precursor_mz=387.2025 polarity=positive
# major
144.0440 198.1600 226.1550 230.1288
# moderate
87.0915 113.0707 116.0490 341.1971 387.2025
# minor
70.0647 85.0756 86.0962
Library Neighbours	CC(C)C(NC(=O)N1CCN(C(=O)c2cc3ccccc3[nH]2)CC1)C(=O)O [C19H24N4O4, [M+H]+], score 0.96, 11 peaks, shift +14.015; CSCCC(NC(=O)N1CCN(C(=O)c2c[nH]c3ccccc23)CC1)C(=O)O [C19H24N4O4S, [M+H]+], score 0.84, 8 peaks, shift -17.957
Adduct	[M+H]+
Neutral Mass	386.1954
Formula	C20H26N4O4
Fragments	341.1971 C19H25N4O2+, 230.1288 C13H16N3O+, 226.1550 C11H20N3O2+, 198.1600 C10H20N3O+, 144.0440 C9H6NO+, 116.0490 C8H6N+, 113.0707 C5H9N2O+, 87.0915 C4H11N2+
Rdbe	10
Groups	carboxylic acid, amide, urea, benzene ring, indole, piperazine
Smiles	CCC(C)C(NC(=O)N1CCN(C(=O)c2cc3ccccc3[nH]2)CC1)C(=O)O
Instrument	Orbitrap ID-X
Collision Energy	merged NCE 15/20/60
